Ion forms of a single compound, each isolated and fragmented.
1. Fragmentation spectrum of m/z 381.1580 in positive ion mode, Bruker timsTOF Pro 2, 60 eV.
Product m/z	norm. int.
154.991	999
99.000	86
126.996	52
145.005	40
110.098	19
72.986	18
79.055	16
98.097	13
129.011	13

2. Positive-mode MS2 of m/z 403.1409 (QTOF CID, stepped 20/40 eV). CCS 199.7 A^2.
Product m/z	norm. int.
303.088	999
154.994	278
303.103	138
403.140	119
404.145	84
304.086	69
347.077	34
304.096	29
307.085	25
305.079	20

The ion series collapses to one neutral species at 380.1507 from 381.1580 as [M+H]+, 380.1517 from 403.1409 as [M+Na]+.
{"formula": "C19H25ClN2O4", "fragments": "from the [M+Na]+ precursor, 347.077 C15H17ClN2NaO4+, 303.088 C14H17ClN2NaO2+", "smiles": "CC(C)(C)OC(=O)N1CCC2(CC1)CCN2C(=O)c1ccc(O)c(Cl)c1"}
